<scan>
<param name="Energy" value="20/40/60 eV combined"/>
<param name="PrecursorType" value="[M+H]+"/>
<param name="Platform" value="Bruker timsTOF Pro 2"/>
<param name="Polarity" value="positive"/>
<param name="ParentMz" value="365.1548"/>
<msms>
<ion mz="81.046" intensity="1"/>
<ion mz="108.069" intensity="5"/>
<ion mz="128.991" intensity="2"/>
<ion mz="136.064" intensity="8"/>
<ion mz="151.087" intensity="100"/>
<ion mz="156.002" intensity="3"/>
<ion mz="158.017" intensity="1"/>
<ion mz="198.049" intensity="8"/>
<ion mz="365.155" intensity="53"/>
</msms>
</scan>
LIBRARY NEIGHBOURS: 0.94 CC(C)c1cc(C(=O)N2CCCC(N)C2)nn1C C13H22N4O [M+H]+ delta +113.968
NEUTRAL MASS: 364.1466
FORMULA: C18H22ClFN4O
FRAGMENTS: 198.049 C10H10ClFN+, 151.087 C8H11N2O+, 108.069 C6H8N2+
SMILES: CC(C)c1cc(C(=O)NC2CCN(c3ccc(Cl)c(F)c3)C2)nn1C
